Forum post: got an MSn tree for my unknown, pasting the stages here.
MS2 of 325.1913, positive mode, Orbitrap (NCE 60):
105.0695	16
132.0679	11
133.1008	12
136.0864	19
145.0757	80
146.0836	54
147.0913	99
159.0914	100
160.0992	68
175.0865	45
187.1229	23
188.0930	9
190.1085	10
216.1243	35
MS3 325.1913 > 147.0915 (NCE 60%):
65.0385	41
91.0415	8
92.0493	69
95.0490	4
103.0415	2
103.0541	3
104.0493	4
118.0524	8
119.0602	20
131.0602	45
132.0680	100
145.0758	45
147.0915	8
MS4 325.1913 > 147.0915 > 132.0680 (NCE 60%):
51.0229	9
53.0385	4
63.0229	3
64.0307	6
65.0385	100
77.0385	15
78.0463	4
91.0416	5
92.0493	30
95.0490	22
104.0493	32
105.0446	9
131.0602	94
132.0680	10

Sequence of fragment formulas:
C20H25N2O2+ -(C11H14O2)-> C9H11N2+ -(CH3)-> C8H8N2+
Question: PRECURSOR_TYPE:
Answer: [M+H]+
Question: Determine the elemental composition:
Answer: C20H24N2O2
Question: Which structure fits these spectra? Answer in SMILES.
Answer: CCc1nc2ccccc2n1CC(O)COc1ccc(C)c(C)c1
